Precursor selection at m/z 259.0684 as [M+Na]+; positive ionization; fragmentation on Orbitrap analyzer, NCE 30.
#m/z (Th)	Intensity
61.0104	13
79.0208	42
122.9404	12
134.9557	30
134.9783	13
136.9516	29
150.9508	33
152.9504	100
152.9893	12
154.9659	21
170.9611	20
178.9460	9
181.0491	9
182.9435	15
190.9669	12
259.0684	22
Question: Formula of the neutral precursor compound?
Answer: C11H12N2O4
Question: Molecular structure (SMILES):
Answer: COc1ccc(C(=O)O)cc1N1CCNC1=O
